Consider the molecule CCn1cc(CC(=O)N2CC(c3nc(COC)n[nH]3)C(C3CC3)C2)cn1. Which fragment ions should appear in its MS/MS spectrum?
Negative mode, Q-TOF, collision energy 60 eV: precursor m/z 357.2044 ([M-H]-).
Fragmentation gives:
strong (>30%): 148.0871 [C8H10N3-] 178.0985 [C9H12N3O-] 190.1222 221.1409 [C11H17N4O-]
medium (5-30%): 108.0555 [C5H6N3-] 116.0499 [C8H6N-] 132.0816 [C9H10N-] 138.0669 [C6H8N3O-] 146.0722 [C8H8N3-] 147.0801 189.1143 [C10H13N4-] 191.1280 219.1246 [C11H15N4O-]
weak (<5%): 106.0649 [C7H8N-] 125.0586 132.0553 [C7H6N3-]
Collision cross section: 198.8
